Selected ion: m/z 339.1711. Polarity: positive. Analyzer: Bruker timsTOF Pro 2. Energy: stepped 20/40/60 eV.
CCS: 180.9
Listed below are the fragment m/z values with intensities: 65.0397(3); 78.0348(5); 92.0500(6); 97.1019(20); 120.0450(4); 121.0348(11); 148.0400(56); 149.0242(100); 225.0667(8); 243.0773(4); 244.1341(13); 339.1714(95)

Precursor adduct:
[M+H]+
Q: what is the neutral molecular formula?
C20H22N2O3
Assigned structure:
O=C(c1cccc2c1OCO2)N(CC1CCCCC1)c1ccccn1
